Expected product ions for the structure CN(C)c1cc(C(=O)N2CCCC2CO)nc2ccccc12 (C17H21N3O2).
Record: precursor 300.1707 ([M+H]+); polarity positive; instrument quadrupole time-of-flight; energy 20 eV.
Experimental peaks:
mz <- c(84.082, 171.092, 217.098, 282.161, 300.172)
intensity <- c(4, 7, 100, 18, 85)
ion <- c("C5H10N+", "C11H11N2+", NA, "C17H20N3O+", "C17H22N3O2+")
